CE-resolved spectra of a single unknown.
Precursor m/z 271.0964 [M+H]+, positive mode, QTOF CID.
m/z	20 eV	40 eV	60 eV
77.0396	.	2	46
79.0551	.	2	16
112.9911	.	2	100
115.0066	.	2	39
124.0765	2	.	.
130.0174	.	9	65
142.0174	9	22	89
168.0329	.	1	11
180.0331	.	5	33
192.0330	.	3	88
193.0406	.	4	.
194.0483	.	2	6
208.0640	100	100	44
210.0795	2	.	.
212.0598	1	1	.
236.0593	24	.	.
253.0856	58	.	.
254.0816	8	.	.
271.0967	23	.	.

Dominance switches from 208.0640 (C10H11ClN3+) to 112.9911 (C4H2ClN2+) across the collision energy range.
- Product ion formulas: 253.0856 C11H14ClN4O+, 236.0593 C11H11ClN3O+, 208.0640 C10H11ClN3+, 192.0330 C9H7ClN3+, 180.0331 C8H7ClN3+, 168.0329 C7H7ClN3+, 142.0174 C5H5ClN3+, 130.0174 C4H5ClN3+
- Formula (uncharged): C11H15ClN4O2
- SMILES: NC(=O)CC1(O)CCCN(c2ncc(Cl)cn2)C1
